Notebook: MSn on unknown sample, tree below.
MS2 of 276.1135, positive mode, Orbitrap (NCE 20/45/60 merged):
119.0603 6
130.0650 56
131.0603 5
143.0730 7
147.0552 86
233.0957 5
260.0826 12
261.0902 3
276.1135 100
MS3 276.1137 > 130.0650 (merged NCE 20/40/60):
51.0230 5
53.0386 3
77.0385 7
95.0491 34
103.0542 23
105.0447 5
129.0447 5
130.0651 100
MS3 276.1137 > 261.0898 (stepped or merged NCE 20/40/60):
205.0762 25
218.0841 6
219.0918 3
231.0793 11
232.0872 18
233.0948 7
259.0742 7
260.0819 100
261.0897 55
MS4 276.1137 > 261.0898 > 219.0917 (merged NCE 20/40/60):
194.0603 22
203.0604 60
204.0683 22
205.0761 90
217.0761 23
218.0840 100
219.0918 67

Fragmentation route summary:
C17H14N3O+ -(C8H6N2O)-> C9H8N+
C17H14N3O+ -(CH3)-> C16H11N3O+ -(CNO)-> C15H11N2+
Which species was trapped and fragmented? [M+H]+
From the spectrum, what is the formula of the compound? C17H13N3O
Assigned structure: Cn1cc(C=C2C(=O)Nc3cccnc32)c2ccccc21
